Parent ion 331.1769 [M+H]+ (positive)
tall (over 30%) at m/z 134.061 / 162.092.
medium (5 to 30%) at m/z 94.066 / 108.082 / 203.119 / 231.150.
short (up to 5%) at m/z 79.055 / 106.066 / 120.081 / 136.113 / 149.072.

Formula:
C17H22N4O3
Composition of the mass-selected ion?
C17H23N4O3+
Which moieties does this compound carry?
amide; pyrazole
Canonical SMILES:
C1CCC1c1c(C(=O)NC2COCC2Oc2cn[nH]c2)ccn1C
Instrument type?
Bruker timsTOF Pro 2
Collision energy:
40 eV
CCS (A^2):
176.1
